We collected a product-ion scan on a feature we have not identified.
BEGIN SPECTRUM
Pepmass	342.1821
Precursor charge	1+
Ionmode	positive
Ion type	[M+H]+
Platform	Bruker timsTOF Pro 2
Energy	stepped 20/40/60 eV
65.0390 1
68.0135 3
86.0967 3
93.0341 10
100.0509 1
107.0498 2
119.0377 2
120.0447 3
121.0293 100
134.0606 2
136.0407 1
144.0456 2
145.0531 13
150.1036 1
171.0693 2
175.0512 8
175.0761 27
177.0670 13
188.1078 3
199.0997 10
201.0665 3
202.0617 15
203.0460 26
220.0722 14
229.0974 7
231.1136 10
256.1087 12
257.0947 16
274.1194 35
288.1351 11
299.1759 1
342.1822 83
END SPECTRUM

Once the [M+H]+ adduct is accounted for, M = 342.1821 - 1.0073 = 341.1748 Da.
How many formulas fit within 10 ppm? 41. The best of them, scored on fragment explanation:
C12H23N9OS +0.6 ppm, 97%
C19H23N3O3 +2.6 ppm, 100%
C14H24ClN7O +5.1 ppm, 95%
Rather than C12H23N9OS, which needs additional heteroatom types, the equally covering C19H23N3O3 is selected (+2.6 ppm, RDBE 10).
Annotated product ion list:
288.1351 C15H18N3O3+, loss of C4H6
274.1194 C14H16N3O3+, loss of C5H8
256.1087 C14H14N3O2+, loss of C5H10O
220.0722 C10H10N3O3+, loss of C9H14
203.0460 C10H7N2O3+, loss of C9H17N
202.0617 C10H8N3O2+, loss of C9H16O
177.0670 C9H9N2O2+, loss of C10H15NO
Solution: N-cyclopentyl-2-{5-[4-(cyclopropylmethoxy)phenyl]-1,2,4-oxadiazol-3-yl}acetamide (C19H23N3O3), SMILES O=C(Cc1noc(-c2ccc(OCC3CC3)cc2)n1)NC1CCCC1.
